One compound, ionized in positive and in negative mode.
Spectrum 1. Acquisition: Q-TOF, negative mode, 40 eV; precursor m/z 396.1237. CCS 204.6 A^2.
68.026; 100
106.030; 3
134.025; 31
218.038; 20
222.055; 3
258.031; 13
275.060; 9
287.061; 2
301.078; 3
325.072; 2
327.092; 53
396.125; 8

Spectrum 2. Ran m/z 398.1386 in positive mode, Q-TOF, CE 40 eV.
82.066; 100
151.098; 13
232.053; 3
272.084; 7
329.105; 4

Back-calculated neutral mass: 397.1310 from 396.1237 as [M-H]-; 397.1313 from 398.1386 as [M+H]+.
Formula: C20H20ClN5O2. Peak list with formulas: from the [M-H]- precursor, 327.092 C18H16ClN2O2-, 275.060 C14H12ClN2O2-, 218.038 C12H9ClNO-, 134.025 C7H4NO2-, 68.026 C2H2N3-. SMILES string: O=C(CN1CCC(n2cncn2)C1)Nc1ccc(Oc2ccccc2Cl)cc1. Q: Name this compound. N-[4-(2-chlorophenoxy)phenyl]-2-[3-(1H-1,2,4-triazol-1-yl)pyrrolidin-1-yl]acetamide.
